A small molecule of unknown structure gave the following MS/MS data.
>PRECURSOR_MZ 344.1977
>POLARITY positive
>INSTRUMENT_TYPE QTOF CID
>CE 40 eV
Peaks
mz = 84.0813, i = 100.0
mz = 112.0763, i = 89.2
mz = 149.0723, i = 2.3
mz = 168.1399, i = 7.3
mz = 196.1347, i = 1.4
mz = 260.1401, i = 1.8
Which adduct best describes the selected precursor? [M+H]+. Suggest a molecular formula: C19H25N3O3. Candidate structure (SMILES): CCC(C)C(=O)N1CCCC(c2nc(-c3ccc(OC)cc3)no2)C1.
